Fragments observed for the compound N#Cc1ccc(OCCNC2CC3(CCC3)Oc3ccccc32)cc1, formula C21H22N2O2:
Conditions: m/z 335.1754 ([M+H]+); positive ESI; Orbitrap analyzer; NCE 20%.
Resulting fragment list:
strong (>30%): 173.096 [C12H13O+]
medium (5-30%): 107.049 [C7H7O+] 131.049 [C9H7O+] 145.101 [C11H13+]
weak (<5%): 91.054 [C7H7+]
